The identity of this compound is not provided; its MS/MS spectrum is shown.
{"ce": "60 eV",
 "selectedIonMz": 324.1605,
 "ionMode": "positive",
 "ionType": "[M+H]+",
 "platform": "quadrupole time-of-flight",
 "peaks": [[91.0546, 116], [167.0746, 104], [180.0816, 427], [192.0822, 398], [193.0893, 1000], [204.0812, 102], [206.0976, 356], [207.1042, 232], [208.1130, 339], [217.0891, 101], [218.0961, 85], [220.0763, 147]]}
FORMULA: C20H21NO3
SMILES: CC(C)C(=O)OCC(=O)N1c2ccccc2CCc2ccccc21
